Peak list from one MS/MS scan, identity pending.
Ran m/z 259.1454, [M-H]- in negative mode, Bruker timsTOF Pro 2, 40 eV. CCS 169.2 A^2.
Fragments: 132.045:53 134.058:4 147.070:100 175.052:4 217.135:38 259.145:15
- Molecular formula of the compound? C15H20N2O2
- What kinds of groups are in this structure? amide, benzene ring
- Resolved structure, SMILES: O=C(C)Nc1ccc(CC(=O)NC2CCCC2)cc1
